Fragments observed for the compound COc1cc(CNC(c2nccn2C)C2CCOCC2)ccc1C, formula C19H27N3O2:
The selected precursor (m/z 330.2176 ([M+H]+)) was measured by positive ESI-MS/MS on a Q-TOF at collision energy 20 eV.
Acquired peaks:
# weak, <5%
161.108
# medium, 5-30%
83.061, 135.081, 149.108, 248.165, 330.219
# strong, >30%
179.119
